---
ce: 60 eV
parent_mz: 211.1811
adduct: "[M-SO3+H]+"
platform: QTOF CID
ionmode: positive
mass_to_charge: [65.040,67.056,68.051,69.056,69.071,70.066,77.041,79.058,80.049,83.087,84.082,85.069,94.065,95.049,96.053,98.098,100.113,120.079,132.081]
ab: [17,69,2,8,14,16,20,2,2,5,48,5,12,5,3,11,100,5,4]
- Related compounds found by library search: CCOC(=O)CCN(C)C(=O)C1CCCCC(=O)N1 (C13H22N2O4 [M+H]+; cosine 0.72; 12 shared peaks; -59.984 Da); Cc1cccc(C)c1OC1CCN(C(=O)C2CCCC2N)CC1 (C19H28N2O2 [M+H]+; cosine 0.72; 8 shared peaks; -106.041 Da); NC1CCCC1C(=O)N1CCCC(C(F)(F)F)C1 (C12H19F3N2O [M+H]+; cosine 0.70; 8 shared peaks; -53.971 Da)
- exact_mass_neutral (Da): 290.1300
- Which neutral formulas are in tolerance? C12H20ClFN4O (-1.1 ppm), C12H22N2O4S (+2.1 ppm), C7H17F3N6O3 (-2.7 ppm), C14H23ClO4 (+7.4 ppm), C8H15F5N6 (+9.7 ppm); 28 CHNOPSFCl formulas within 10 ppm
- Which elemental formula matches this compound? C12H22N2O4S
- Formula, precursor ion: C12H23N2O+
- Fragmentation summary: 100.113 C6H14N+, 84.082 C5H10N+, 70.066 C4H8N+, 67.056 C5H7+, 65.040 C5H5+
- What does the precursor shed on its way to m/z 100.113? C6H9NO
- Proposed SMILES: N1(C(C)C)CC(NS(=O)(=O)CC2CCOC2)CC1=O
